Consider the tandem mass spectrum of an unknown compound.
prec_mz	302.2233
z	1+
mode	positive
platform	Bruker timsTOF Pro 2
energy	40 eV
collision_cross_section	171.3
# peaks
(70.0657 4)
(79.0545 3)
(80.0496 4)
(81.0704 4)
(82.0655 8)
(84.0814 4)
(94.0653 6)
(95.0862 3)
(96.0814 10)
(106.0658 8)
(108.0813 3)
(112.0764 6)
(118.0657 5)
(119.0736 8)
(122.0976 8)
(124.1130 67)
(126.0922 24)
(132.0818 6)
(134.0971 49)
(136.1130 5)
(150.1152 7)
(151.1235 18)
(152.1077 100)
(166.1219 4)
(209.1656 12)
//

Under [M+H]+, neutral M equals 302.2233 - 1.0073 = 301.2160 Da.
The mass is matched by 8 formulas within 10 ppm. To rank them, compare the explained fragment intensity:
C18H27N3O +2.0 ppm, 99%
C15H28FN3O2 -1.8 ppm, 79%
C15H31N3OS -9.2 ppm, 79%
C16H32NO2P -3.5 ppm, 69%
The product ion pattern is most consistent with C18H27N3O (mass error +2.0 ppm, RDBE 7).
The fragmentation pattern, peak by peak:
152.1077 C9H14NO+, loss of C9H14N2
151.1235 C9H15N2+, loss of C9H13NO
134.0971 C9H12N+, loss of C9H16N2O
126.0922 C7H12NO+, loss of C11H16N2
124.1130 C8H14N+, loss of C10H14N2O
Confirmed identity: 1-cyclopropyl-N-[1-(phenylamino)propan-2-yl]piperidine-4-carboxamide, C18H27N3O, CC(CNc1ccccc1)NC(=O)C1CCN(C2CC2)CC1
Be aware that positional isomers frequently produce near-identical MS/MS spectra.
